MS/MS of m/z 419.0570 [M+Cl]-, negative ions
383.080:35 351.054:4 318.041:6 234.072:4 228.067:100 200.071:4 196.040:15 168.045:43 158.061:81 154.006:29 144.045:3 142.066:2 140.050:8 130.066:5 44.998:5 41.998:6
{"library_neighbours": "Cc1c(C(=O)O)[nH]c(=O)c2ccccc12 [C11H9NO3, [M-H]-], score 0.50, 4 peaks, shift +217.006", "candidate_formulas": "C20H17ClN2O4 (-0.2 ppm), C14H18F2O10 (+2.1 ppm), C12H23F3O6S2 (-3.2 ppm), C16H24ClF2O2PS (-4.0 ppm); 87 CHNOPSFCl formulas within 5 ppm", "formula": "C20H17ClN2O4", "rdbe": "13", "name": "Rebamipide methyl ester", "smiles": "COC(=O)C(Cc1cc(=O)[nH]c2ccccc12)NC(=O)c1ccc(Cl)cc1", "instrument": "Orbitrap ID-X, MSn scans merged into one pseudo-MS2", "collision_energy": "merged NCE 15/20/40/60"}
